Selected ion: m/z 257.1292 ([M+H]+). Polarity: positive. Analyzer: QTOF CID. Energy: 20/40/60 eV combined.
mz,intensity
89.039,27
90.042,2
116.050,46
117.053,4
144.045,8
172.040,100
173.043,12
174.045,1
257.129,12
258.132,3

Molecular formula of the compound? C15H16N2O2
Elucidated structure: O=C(c1cccc2ccc(O)nc12)N1CCCCC1
Proposed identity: 8-(piperidine-1-carbonyl)quinolin-2-ol
